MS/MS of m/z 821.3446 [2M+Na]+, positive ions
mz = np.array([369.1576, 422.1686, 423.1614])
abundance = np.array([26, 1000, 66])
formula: C21H25N3O5
fragments: 422.1686 C21H25N3NaO5+
instrument: Bruker timsTOF Pro 2
collision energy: 60 eV
ccs: 287.4
